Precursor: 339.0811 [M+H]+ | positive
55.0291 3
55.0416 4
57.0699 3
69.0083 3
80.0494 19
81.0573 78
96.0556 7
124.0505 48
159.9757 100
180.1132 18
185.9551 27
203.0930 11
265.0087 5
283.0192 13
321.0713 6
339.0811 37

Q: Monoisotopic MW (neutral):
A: 338.0742
Q: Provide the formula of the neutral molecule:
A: C14H19BrN4O
Q: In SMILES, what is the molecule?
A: CCC(C)n1nc(NC(=O)c2cc(Br)cn2C)cc1C
Q: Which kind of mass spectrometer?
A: Orbitrap ID-X, MSn scans merged into one pseudo-MS2
Q: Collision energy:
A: NCE 20/30/40/60 merged
